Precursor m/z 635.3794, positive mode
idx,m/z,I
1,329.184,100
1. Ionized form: [2M+Na]+
2. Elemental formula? C17H26N2O3
3. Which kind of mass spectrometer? Bruker timsTOF Pro 2
4. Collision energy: 40 eV
5. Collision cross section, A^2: 258.8
